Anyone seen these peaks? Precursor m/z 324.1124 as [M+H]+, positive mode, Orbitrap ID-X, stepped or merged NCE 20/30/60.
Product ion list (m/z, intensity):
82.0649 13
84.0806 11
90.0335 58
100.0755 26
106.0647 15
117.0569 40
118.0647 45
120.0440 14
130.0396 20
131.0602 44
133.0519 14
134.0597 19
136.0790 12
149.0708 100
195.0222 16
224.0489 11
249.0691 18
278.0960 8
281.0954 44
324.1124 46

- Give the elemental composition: C13H17N5O3S
- Give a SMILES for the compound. n1nnc(-c2cccc(S(=O)(=O)N3CCC(CO)C3)c2)n1C
